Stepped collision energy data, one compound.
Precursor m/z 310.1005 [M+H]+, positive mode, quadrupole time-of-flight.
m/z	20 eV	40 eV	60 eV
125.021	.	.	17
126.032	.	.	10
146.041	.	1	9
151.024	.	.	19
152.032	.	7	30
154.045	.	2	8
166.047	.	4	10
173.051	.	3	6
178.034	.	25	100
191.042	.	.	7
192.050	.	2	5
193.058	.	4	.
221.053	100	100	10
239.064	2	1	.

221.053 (C11H7F2N2O+) is most intense at low collision energy but is overtaken by 178.034 (C9H4F2N2+) at high collision energy.
fragments: 221.053 C11H7F2N2O+; 178.034 C9H4F2N2+
formula: C14H13F2N3O3
smiles: Cc1cc(C(=O)OC(C)C(N)=O)nn1-c1ccc(F)cc1F
name: 1-carbamoylethyl 1-(2,4-difluorophenyl)-5-methyl-1H-pyrazole-3-carboxylate
